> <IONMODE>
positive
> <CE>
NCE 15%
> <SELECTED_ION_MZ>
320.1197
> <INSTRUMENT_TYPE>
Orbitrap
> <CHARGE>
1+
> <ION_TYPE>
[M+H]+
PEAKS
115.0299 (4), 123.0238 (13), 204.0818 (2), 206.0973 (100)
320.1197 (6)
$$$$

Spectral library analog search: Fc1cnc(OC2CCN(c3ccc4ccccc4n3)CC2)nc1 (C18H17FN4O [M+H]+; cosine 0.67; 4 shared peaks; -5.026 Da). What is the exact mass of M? 319.1132. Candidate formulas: C9H23FN3O4PS (-2.1 ppm), C16H15F2N3O2 (-2.5 ppm), C10H20ClF2N3O4 (+4.3 ppm); 28 CHNOPSFCl formulas within 5 ppm. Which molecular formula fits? C16H15F2N3O2. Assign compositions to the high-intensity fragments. 206.0973 C12H13FNO+, 123.0238 C7H4FO+, 115.0299 C4H4FN2O+. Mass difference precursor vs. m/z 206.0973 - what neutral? C4H3FN2O. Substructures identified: amide, benzene ring, piperidine, pyrimidine, aryl fluoride. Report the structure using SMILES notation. O=C(c1ccccc1F)N1CCC(Oc2ncc(F)cn2)CC1.
